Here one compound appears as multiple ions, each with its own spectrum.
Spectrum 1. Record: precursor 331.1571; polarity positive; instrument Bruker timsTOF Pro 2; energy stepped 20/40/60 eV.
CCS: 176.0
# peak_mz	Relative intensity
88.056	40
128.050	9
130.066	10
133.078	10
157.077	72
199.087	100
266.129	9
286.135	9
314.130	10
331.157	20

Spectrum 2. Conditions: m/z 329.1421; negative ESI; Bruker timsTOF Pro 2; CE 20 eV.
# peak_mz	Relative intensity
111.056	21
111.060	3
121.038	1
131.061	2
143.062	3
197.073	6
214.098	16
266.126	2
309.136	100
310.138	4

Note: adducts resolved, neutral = 330.1498 from 331.1571 as [M+H]+, 330.1494 from 329.1421 as [M-H]-.
1. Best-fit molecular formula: C17H19FN4O2
2. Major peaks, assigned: from the [M+H]+ precursor, 314.130 C17H17FN3O2+; 286.135 C16H17FN3O+; 157.077 C7H10FN2O+; 133.078 C5H10FN2O+; 88.056 C4H7FN+
3. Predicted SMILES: NC(=O)C1CC(F)CN1C(=O)CCc1cnn(-c2ccccc2)c1
4. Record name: (2S,4R)-4-fluoro-1-[3-(1-phenyl-1H-pyrazol-4-yl)propanoyl]pyrrolidine-2-carboxamide
